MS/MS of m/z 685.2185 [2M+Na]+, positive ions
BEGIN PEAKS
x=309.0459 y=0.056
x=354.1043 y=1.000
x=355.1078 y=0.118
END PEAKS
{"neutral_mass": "331.1144", "formula": "C14H16F3N3O3", "instrument": "Bruker timsTOF Pro 2", "collision_energy": "20/40/60 eV combined", "ccs": "236.8"}
